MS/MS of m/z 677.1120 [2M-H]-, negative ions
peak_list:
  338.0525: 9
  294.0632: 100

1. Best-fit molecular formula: C15H17NO4S2
2. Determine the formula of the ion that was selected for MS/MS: C30H33N2O8S4-
3. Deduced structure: Cc1cc(S(=O)(=O)N2CC3C4C=CC(C4)C3C2)sc1C(=O)O
4. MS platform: Bruker timsTOF Pro 2
5. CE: 40 eV
6. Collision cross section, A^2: 242.9
